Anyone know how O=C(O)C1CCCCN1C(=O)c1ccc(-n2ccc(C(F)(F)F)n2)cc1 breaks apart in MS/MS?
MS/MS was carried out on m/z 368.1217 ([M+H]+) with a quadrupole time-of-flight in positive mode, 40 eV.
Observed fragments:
peak 239.043 100.0 (C11H6F3N2O+),
peak 211.049 16.6 (C10H6F3N2+),
peak 191.043 5.5
Ion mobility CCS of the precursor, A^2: 187.9
